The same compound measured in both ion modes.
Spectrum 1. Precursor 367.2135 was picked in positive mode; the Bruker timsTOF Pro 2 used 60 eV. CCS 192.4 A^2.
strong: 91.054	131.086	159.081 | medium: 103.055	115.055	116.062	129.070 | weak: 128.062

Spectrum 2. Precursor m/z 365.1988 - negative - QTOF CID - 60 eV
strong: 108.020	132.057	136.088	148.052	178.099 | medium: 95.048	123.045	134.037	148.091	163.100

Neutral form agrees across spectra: 366.2062 from 367.2135 as [M+H]+; 366.2061 from 365.1988 as [M-H]-.
1. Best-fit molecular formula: C21H26N4O2
2. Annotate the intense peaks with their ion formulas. from the [M+H]+ precursor, 159.081 C11H11O+; 131.086 C10H11+; 129.070 C10H9+; 116.062 C9H8+; 91.054 C7H7+
3. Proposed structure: CC(=O)Nc1c[nH]nc1C1CCCN(C(=O)c2ccc3c(c2)CCCC3)C1
